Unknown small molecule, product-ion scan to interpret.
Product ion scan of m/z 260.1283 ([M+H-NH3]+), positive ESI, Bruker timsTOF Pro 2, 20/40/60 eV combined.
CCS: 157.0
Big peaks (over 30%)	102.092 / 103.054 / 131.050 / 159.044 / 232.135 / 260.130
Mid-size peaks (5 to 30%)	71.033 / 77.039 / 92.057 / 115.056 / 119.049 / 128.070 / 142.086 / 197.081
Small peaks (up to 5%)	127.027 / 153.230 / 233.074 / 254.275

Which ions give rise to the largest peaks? 232.135 C14H18NO2+, 159.044 C10H7O2+, 131.050 C9H7O+, 103.054 C8H7+, 102.092 C5H12NO+
Fragment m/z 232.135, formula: C14H18NO2+
Determine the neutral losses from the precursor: CO (carbon monoxide) to 232.135
Which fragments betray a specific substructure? 77.039 = phenyl
Neutral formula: C15H20N2O3
functional_groups: amide, benzene ring, morpholine
Molecular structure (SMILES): CC1CN(C(=O)CCc2ccccc2C(N)=O)CCO1
